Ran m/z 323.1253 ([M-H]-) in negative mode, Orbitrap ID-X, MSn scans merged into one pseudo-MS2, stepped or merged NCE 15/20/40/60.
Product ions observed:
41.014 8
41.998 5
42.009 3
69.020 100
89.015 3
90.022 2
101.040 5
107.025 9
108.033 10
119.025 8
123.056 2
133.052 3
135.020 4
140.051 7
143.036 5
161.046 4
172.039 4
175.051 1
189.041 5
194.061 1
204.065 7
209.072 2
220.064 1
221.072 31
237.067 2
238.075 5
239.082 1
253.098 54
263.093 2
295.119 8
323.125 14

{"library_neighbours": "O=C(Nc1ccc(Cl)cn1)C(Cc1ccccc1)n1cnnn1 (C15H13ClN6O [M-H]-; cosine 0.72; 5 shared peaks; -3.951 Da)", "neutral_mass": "324.1335", "candidate_formulas": "C21H18F2O (0.0 ppm), C14H26FO3PS (+0.5 ppm), C11H16F4N6O (+1.2 ppm), C16H16N6O2 (-2.8 ppm), C18H25ClOS (+3.4 ppm); 27 CHNOPSFCl formulas within 5 ppm", "formula": "C16H16N6O2", "precursor_ion": "C16H15N6O2-", "groups": "amide; methoxy; benzene ring; pyridine", "smiles": "COc1ncccc1NC(=O)C(Cc1ccccc1)n1cnnn1"}
